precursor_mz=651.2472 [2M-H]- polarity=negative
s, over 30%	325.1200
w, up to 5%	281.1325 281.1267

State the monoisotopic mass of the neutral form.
326.1267
Best-fit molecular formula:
C18H18N2O4
Proposed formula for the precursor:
C36H35N4O8-
In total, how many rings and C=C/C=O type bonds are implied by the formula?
11
MS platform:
Bruker timsTOF Pro 2
CE:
40 eV
Collision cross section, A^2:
244.3
